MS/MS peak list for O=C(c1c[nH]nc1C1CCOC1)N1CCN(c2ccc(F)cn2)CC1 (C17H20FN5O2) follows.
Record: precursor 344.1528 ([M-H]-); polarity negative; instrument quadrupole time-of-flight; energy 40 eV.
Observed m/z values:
- Major [above 30% of base peak]: 344.154 [C17H19FN5O2-], 314.143 [C16H17FN5O-]
- Moderate [5-30%]: 180.094 [C9H11FN3-], 176.083 [C9H10N3O-], 137.072 [C7H9N2O-], 133.041 [C7H5N2O-], 111.037 [C5H4FN2-], 107.062 [C6H7N2-]
CCS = 187.9
